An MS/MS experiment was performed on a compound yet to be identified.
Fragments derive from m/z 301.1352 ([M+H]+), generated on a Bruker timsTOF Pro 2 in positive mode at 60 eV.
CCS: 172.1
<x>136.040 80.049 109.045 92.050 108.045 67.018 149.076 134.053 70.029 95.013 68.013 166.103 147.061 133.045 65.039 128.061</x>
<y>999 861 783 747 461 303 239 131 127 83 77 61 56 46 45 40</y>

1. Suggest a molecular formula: C17H17FN2O2
2. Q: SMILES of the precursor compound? Cc1cc(=O)c(C(=O)N2Cc3cc(F)ccc3CC2C)c[nH]1
